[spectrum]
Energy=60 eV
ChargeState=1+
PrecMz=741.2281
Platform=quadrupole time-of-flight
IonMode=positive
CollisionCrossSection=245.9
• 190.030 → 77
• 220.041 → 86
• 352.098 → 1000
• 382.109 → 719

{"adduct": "[2M+Na]+", "precursor_ion": "C38H42N2NaO8S2+", "fragments": "382.109 C19H21NNaO4S+, 352.098 C18H19NNaO3S+, 220.041 C9H11NNaO2S+, 190.030 C8H9NNaOS+", "formula": "C19H21NO4S", "smiles": "CC(C)(NC(=O)CC1OCCc2ccsc21)c1ccc2c(c1)OCO2"}
